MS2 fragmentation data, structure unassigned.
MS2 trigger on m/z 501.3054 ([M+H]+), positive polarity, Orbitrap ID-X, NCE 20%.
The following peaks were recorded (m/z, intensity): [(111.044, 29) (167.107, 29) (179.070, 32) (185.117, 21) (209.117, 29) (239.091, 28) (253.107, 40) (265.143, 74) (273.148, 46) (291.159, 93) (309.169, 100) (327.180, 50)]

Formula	C26H44O9
Smiles	CC(=CC(=O)OCCCCCCCCC(=O)O)CC1OCC(CC2OC2C(C)C(C)O)C(O)C1O
Name	Mupirocin
